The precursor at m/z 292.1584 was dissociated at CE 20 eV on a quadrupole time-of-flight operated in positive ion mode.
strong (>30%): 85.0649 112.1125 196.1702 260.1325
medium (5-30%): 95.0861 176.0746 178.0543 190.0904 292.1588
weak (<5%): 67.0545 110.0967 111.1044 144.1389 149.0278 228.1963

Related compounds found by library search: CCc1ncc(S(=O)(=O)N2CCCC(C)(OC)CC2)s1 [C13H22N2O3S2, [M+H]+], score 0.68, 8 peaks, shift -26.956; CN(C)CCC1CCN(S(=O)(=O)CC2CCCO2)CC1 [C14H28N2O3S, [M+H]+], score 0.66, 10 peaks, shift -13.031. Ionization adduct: [M+H]+. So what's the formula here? C13H25NO4S. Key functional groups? methoxy, sulfonamide. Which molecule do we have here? 4-(methoxymethyl)-1-[(oxolan-2-yl)methanesulfonyl]azepane. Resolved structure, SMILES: COCC1CCCN(S(=O)(=O)CC2CCCO2)CC1.
